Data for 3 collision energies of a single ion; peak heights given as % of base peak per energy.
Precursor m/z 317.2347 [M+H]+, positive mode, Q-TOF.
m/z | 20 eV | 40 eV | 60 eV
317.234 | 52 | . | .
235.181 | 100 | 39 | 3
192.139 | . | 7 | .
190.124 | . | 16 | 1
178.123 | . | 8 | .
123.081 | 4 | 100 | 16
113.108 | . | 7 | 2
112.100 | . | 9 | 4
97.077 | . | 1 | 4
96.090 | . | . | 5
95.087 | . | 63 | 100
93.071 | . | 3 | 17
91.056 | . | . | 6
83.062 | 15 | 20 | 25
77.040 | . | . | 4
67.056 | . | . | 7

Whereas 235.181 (C14H23N2O+) is the most intense fragment under gentle conditions, 95.087 (C7H11+) prevails under harsh ones.
fragments: 235.181 C14H23N2O+, 190.124 C12H16NO+, 123.081 C8H11O+, 95.087 C7H11+, 93.071 C7H9+, 83.062 C4H7N2+
formula: C18H28N4O
smiles: C(C)N1CCN(C(=O)C2=CCCCCC2)CC1c1nccn1C
